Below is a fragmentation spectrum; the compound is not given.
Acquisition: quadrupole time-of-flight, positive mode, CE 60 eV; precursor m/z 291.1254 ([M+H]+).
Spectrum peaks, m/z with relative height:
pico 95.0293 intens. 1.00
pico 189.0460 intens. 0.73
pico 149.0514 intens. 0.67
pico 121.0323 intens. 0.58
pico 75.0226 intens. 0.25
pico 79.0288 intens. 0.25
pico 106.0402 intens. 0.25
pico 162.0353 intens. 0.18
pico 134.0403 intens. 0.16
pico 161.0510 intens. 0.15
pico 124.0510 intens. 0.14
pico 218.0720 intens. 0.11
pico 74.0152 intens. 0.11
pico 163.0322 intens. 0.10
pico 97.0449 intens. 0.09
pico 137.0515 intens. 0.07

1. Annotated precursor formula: C14H16FN4O2+
2. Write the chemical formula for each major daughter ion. 218.0720 C11H9FN3O+; 189.0460 C10H6FN2O+; 161.0510 C9H6FN2+; 124.0510 C5H6N3O+; 106.0402 C5H4N3+; 95.0293 C6H4F+; 79.0288 C4H3N2+; 75.0226 C6H3+
3. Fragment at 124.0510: C5H6N3O+
4. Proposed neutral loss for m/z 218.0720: C3H7NO
5. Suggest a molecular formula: C14H15FN4O2
6. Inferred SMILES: CCNC(=O)CNc1nccc(Oc2ccc(F)cc2)n1
